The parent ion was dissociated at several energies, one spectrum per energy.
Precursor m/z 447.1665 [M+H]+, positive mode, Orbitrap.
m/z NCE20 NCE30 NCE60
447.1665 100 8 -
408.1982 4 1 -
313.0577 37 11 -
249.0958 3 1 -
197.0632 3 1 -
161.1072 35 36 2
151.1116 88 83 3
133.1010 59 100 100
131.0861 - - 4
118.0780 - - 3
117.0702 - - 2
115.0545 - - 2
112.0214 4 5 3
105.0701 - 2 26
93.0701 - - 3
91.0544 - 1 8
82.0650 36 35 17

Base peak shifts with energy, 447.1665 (C19H26F3N4O3S+) first, then 133.1010 (C10H13+) at the top of the ramp.
{"fragments": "313.0577 C9H12F3N4O3S+, 133.1010 C10H13+, 82.0650 C5H8N+", "formula": "C19H25F3N4O3S", "smiles": "Cc1cc(C)c(C)c(S(=O)(=O)N2CCC(n3nc(C(F)(F)F)n(C)c3=O)CC2)c1C"}
